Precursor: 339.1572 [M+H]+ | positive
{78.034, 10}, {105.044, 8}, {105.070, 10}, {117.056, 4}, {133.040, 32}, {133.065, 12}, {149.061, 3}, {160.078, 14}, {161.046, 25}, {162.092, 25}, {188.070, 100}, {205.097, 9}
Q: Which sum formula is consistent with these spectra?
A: C17H18N6O2
Q: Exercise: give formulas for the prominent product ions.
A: 162.092 C10H12NO+; 161.046 C7H5N4O+; 160.078 C10H10NO+
Q: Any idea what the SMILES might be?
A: Cc1ccc(NC(=O)CN(C)C(=O)c2cnc3c(c2)nnn3C)cc1
Q: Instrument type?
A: Bruker timsTOF Pro 2
Q: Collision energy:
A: 40 eV
Q: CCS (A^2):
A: 257.0
